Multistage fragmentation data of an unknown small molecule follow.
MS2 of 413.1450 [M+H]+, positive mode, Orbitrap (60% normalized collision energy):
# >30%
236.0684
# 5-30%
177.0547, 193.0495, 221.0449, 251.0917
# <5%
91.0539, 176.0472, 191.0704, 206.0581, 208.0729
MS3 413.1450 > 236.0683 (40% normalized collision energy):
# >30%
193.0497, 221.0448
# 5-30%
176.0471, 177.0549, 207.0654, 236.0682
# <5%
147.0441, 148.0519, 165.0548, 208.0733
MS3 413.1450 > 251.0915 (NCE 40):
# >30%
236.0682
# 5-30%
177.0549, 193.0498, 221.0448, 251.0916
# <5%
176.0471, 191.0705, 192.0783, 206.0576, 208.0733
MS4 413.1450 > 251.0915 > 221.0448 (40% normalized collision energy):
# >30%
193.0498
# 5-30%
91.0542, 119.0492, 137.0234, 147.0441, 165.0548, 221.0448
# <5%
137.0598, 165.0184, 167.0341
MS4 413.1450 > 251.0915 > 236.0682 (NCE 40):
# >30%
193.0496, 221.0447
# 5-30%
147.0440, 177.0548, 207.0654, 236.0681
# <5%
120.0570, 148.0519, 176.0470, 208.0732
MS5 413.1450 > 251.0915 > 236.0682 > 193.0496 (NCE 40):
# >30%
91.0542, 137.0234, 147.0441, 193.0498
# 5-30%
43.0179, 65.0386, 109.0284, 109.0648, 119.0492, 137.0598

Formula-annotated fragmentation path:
C19H25O10+ -(C7H13O5)-> C12H12O5+
C19H25O10+ -(C6H10O5)-> C13H15O5+ -(C2H6)-> C11H9O5+
C19H25O10+ -(C6H10O5)-> C13H15O5+ -(CH3)-> C12H12O5+ -(C2H3O)-> C10H9O4+
{"formula": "C19H24O10", "class": "Coumarins and derivatives / Coumarin glycosides", "smiles": "COc1cc(C)c2c(OC)c(C)c(=O)oc2c1OC1OC(CO)C(O)C(O)C1O"}
